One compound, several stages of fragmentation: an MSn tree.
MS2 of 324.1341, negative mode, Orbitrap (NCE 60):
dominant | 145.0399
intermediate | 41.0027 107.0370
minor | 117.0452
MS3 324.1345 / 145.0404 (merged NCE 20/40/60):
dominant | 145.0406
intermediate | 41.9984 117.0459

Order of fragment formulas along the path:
C18H18N3O3-, minus C10H13NO2 gives C8H5N2O-
Adduct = [M-H]-
Formula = C18H19N3O3
Smiles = CCOc1ccc(NC(=O)CC2Nc3ccccc3NC2=O)cc1
